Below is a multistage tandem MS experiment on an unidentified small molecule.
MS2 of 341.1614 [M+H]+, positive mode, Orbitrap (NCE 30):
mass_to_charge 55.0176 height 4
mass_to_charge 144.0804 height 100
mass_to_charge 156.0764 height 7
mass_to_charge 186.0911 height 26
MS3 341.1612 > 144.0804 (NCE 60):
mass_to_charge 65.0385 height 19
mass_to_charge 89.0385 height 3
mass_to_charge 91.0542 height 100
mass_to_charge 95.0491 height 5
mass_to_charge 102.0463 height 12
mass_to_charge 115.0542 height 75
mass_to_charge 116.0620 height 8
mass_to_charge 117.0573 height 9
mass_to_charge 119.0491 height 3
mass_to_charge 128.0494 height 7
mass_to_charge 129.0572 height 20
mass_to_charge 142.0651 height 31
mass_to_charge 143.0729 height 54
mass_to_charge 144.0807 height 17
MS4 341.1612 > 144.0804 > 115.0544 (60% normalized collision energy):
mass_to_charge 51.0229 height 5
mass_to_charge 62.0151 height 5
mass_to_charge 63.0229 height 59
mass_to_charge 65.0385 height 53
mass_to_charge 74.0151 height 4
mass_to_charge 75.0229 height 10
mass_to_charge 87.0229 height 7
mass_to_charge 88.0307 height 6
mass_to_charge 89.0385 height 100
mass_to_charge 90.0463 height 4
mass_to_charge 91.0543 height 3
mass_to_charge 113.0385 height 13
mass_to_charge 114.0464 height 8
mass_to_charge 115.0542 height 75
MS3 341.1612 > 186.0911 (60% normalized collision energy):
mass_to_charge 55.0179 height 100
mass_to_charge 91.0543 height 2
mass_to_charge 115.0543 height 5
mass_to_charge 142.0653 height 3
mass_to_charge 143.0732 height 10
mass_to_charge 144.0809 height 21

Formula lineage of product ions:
C18H21N4O3+ -(C8H11N3O3)-> C10H10N+ -(CH3N)-> C9H7+
C18H21N4O3+ -(C6H9N3O2)-> C12H12NO+
{"formula": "C18H20N4O3", "smiles": "Cc1ccc2[nH]cc(CCC(=O)N3CCN4C(=O)NC(=O)C4C3)c2c1"}
